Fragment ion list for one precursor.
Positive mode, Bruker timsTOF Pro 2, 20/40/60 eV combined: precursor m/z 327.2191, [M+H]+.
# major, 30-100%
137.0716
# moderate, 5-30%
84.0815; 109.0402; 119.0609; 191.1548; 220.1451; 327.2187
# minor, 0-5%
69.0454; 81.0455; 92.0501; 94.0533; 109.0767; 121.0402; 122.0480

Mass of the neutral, [M+H]+ basis: 327.2191 - 1.0073 = 326.2118 Da
Of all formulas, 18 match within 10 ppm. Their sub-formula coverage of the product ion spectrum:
C16H27FN4O2 +0.1 ppm, 100%
C17H31N2O2P -1.5 ppm, 96%
C18H31ClN2O -2.0 ppm, 92%
C19H26N4O +3.6 ppm, 100%
C16H30N4OS -6.8 ppm, 100%
Candidate C19H26N4O preferred (+3.6 ppm, RDBE 9); candidates such as C16H27FN4O2 achieve the same coverage only with more heteroatom kinds.
Proposed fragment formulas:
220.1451 C12H18N3O+, loss of C7H9N
191.1548 C12H19N2+, loss of C7H8N2O
137.0716 C7H9N2O+, loss of C12H18N2
122.0480 C6H6N2O+, loss of C13H21N2
119.0609 C7H7N2+, loss of C12H20N2O
109.0767 C6H9N2+, loss of C13H18N2O
84.0815 C5H10N+, loss of C14H17N3O; tetrahydropyridinium (piperidine type)
Structural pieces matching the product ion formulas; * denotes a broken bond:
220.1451 *C1CCN(C(=O)c2cn[nH]c2C(C)C)CC1
191.1548 *N1CCC(Nc2cccc(C)c2)CC1
137.0716 *C(=O)c1cn[nH]c1C(C)C
109.0767 *c1cn[nH]c1C(C)C
Which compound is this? N-(3-methylphenyl)-1-[5-(propan-2-yl)-1H-pyrazole-4-carbonyl]piperidin-4-amine, C19H26N4O, SMILES Cc1cccc(NC2CCN(C(=O)c3cn[nH]c3C(C)C)CC2)c1.
